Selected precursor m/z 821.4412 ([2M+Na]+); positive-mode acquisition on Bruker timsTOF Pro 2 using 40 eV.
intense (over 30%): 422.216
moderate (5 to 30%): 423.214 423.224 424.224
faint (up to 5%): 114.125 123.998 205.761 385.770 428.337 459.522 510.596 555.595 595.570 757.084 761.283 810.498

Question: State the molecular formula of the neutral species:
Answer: C21H29N5O3
Question: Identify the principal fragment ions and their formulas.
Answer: 422.216 C21H29N5NaO3+
Question: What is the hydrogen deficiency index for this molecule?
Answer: 10
Question: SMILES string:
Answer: CC1CCCCC12NC(=O)N(CC(=O)NC1CCN(c3ccccn3)CC1)C2=O
Question: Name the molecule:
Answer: 2-{6-methyl-2,4-dioxo-1,3-diazaspiro[4.5]decan-3-yl}-N-[1-(pyridin-2-yl)piperidin-4-yl]acetamide
